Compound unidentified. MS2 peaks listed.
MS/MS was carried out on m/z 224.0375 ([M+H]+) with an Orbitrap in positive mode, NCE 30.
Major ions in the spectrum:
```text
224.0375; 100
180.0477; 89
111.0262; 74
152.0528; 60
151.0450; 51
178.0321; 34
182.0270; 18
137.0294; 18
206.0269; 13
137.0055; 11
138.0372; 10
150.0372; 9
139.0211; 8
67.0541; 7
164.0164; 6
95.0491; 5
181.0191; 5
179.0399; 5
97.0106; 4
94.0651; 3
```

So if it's [M+H]+, the molecule itself is 224.0375 - 1.0073 = 223.0302 Da.
For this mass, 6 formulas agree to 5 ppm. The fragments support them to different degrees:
C10H9NO3S -0.4 ppm, 100%
C8H11F2NS2 +0.6 ppm, 53%
C8H3F2N5O -1.5 ppm, 9%
The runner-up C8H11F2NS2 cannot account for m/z 180.0477, which C10H9NO3S explains as C9H10NOS+.
Fragment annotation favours C10H9NO3S, with a -0.4 ppm error and RDBE of 7.
Breaking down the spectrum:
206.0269 C10H8NO2S+, loss of water (H2O)
182.0270 C8H8NO2S+, loss of C2H2O
180.0477 C9H10NOS+, loss of carbon dioxide (CO2)
178.0321 C9H8NOS+, loss of formic acid (or H2O + CO) (CH2O2)
152.0528 C8H10NS+, loss of C2O3
151.0450 C8H9NS+, loss of C2HO3
150.0372 C8H8NS+, loss of C2H2O3
138.0372 C7H8NS+, loss of C3H2O3
137.0294 C7H7NS+, loss of C3H3O3
Product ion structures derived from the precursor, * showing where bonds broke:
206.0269 *C(=O)c1cc(-c2csc(C)n2)c(C)o1
180.0477 *c1cc(-c2csc(C)n2)c(C)o1
178.0321 *c1cc(-c2csc(C)n2)c(C)o1
The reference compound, Cc1nc(-c2cc(C(=O)O)oc2C)cs1, has the formula C10H9NO3S.
